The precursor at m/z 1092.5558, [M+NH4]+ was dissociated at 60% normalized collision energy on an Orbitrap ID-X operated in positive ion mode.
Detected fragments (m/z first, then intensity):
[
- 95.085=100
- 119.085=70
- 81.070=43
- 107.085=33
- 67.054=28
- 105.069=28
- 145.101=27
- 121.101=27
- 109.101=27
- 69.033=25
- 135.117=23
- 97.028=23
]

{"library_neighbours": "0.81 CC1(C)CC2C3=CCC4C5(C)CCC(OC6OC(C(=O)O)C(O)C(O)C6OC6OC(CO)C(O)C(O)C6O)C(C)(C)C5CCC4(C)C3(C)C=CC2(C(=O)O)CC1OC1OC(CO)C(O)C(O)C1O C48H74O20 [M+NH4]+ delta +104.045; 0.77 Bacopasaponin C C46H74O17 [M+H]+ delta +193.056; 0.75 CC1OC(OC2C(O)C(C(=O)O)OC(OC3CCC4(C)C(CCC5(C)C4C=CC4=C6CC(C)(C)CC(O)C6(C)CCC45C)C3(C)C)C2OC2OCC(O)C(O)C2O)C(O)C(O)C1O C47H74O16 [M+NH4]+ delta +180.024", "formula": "C52H82O23", "groups": "carboxylic acid, ester, alcohol, glycoside", "smiles": "CC1(C)CCC2(C(=O)OC3OC(CO)C(O)C(O)C3O)C(O)CC3(C)C(=CCC4C5(C)CCC(OC6OC(C(=O)O)C(OC7OCC(O)C(O)C7O)C(OC7OCC(O)(CO)C7O)C6O)C(C)(C)C5CCC43C)C2C1"}
